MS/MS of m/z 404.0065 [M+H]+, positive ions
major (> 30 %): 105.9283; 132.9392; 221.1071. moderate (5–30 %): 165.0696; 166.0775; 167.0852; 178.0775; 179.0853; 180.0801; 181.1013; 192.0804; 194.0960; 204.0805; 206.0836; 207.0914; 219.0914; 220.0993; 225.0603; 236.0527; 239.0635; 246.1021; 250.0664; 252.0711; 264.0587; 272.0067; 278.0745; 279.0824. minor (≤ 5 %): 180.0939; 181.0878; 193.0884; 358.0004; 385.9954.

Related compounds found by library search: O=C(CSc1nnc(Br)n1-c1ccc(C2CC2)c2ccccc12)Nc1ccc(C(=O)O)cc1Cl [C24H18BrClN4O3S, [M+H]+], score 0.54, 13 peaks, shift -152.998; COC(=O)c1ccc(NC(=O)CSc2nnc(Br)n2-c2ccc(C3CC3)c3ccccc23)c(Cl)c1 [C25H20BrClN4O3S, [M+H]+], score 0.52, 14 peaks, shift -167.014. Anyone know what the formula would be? C17H14BrN3O2S. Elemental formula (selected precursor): C17H15BrN3O2S+. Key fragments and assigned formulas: 279.0824 C16H13N3S+, 278.0745 C16H12N3S+, 165.0696 C13H9+. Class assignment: Organoheterocyclic compounds > Azoles > Triazoles. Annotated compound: Lesinurad. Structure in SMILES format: O=C(O)CSc1nnc(Br)n1-c1ccc(C2CC2)c2ccccc12. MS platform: Orbitrap ID-X. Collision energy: NCE 45%.
